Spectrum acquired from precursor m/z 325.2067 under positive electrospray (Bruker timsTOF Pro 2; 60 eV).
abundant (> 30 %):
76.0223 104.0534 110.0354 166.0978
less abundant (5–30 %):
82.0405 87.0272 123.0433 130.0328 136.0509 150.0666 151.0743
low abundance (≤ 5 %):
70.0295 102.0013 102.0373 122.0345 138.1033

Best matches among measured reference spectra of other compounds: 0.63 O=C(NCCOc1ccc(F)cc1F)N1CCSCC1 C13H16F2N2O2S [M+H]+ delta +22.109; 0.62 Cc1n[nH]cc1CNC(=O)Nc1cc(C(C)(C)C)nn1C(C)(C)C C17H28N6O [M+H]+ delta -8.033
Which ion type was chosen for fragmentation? [M+H]+
State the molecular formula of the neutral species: C16H28N4OS
What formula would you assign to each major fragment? 166.0978 C8H12N3O+; 130.0328 C5H8NOS+; 104.0534 C4H10NS+; 87.0272 C4H7S+; 76.0223 C2H6NS+; 70.0295 C3H4NO+
Going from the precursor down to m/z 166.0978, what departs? C8H17NS
Identify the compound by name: N-(1,3-di-tert-butyl-1H-pyrazol-5-yl)thiomorpholine-4-carboxamide
SMILES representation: CC(C)(C)c1cc(NC(=O)N2CCSCC2)n(C(C)(C)C)n1
